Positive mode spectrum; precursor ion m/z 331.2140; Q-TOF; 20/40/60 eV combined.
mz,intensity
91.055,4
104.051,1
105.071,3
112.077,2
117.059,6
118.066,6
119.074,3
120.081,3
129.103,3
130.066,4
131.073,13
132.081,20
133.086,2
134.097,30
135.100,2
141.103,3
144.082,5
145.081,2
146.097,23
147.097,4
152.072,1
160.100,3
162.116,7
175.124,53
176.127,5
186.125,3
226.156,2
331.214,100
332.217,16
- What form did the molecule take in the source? [M+H]+
- From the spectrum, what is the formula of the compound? C18H26N4O2
- Give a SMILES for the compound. CN1CCN(CC(=O)N2CCCC(C(N)=O)C2)Cc2ccccc21
- Annotated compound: 1-[2-(1-methyl-2,3,4,5-tetrahydro-1H-1,4-benzodiazepin-4-yl)acetyl]piperidine-3-carboxamide
